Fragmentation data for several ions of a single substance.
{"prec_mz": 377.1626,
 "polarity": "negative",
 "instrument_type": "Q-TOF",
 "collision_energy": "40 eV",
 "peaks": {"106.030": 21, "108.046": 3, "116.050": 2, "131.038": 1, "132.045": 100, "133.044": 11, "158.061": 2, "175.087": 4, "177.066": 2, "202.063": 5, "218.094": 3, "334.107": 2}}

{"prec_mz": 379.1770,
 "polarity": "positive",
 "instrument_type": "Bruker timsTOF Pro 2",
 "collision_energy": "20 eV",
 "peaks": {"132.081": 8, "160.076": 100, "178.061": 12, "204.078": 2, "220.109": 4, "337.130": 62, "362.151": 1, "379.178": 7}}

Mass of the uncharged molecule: 378.1699 from 377.1626 as [M-H]-; 378.1697 from 379.1770 as [M+H]+.
Formula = C21H22N4O3
Fragments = from the [M+H]+ precursor, 337.130 C18H17N4O3+, 220.109 C11H14N3O2+, 178.061 C8H8N3O2+, 160.076 C10H10NO+, 132.081 C9H10N+
Smiles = Cc1cc(C(=O)NCCN2C(=O)Cc3ccccc32)c2c(C(C)C)noc2n1
